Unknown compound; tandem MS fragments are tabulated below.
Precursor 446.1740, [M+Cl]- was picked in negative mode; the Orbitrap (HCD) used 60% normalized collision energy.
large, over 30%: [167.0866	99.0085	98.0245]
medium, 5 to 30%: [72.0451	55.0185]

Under [M+Cl]-, neutral M equals 446.1740 - 34.9694 = 411.2046 Da.
Tolerance 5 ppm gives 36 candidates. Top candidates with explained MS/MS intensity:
C24H29NO5 +0.1 ppm, 100%
C17H29N7O3S -1.6 ppm, 100%
C18H30N5O4P +2.6 ppm, 100%
Coverage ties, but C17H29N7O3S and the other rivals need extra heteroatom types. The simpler C24H29NO5 is right (+0.1 ppm; RDBE 11).
Breaking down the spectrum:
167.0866 C13H11-, loss of C11H18ClNO5
99.0085 C4H3O3-, loss of C20H26ClNO2
98.0245 C4H4NO2-, loss of C20H25ClO3
72.0451 C3H6NO-, loss of C21H23ClO4
55.0185 C3H3O-, loss of C21H26ClNO4
Pieces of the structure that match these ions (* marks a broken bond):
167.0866 *Cc1ccc(-c2ccccc2)cc1
99.0085 *C(=O)CCC(=O)O
98.0245 *NC(=O)CCC(*)=O
72.0451 *CCC(=O)N*
Taken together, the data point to Sacubitril (C24H29NO5; CCOC(=O)C(C)CC(Cc1ccc(-c2ccccc2)cc1)NC(=O)CCC(=O)O).
